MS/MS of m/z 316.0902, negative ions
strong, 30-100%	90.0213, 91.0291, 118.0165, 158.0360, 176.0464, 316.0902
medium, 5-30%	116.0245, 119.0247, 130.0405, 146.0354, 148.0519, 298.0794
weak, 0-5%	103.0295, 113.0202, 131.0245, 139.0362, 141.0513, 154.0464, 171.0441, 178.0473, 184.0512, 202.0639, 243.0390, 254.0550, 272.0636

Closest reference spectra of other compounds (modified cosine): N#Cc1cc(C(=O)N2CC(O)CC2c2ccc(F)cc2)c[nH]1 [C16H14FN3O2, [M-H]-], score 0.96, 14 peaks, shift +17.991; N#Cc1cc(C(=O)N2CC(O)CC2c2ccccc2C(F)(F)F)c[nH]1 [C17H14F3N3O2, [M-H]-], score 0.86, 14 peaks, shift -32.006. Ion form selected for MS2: [M-H]-. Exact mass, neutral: 317.0976. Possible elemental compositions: C16H13F2N3O2 (-0.3 ppm), C10H21ClFN3O3S (-0.4 ppm), C14H18F2NO3P (-5.6 ppm); 57 CHNOPSFCl formulas within 10 ppm. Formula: C16H13F2N3O2. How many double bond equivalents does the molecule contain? 11. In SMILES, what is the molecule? N#Cc1cc(C(=O)N2CC(O)CC2c2ccc(F)c(F)c2)c[nH]1. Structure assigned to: 4-[2-(3,4-difluorophenyl)-4-hydroxypyrrolidine-1-carbonyl]-1H-pyrrole-2-carbonitrile. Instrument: Bruker timsTOF Pro 2. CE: 40 eV. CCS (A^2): 183.2.
